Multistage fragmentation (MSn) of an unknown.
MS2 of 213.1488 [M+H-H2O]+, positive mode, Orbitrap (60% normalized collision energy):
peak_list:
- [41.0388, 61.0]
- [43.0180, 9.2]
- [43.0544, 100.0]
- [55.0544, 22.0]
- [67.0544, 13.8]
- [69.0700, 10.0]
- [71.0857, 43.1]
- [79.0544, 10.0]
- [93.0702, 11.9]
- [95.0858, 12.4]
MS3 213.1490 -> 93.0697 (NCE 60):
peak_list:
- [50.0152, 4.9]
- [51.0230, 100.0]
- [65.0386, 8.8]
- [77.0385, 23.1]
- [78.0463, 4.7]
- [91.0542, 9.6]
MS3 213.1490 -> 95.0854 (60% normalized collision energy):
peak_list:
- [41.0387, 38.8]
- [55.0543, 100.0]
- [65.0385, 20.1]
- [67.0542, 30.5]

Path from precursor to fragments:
C12H21O3+ -(C5H12O3)-> C7H9+
C12H21O3+ -(C5H10O3)-> C7H11+
{"formula": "C12H22O4", "smiles": "CC(C(=O)O)C1CCC(C(C)C(O)CC)O1"}
